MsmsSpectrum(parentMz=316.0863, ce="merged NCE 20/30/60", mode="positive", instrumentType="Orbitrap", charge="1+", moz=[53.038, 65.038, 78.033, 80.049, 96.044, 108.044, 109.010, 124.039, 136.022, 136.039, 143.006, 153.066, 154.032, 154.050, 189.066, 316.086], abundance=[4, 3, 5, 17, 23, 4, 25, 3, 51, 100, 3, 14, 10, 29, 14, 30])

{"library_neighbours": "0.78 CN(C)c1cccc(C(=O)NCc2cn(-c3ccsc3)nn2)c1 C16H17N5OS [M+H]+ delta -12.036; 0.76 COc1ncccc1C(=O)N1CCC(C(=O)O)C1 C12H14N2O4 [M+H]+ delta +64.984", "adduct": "[M+H]+", "formula": "C14H13N5O2S", "smiles": "COc1ncccc1C(=O)NCc1cn(-c2ccsc2)nn1"}
